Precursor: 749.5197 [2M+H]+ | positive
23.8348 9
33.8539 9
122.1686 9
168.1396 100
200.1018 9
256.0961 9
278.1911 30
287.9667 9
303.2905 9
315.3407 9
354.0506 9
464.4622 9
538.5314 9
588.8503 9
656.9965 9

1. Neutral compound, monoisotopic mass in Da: 374.2569
2. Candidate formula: C22H34N2O3
3. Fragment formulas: 256.0961 C15H14NO3+; 168.1396 C10H18NO+
4. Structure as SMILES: COc1ccc(C(C)(C)CNC(=O)C2CCCN2C(=O)CC(C)(C)C)cc1
5. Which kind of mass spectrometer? Bruker timsTOF Pro 2
6. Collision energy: 60 eV
7. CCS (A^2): 274.6
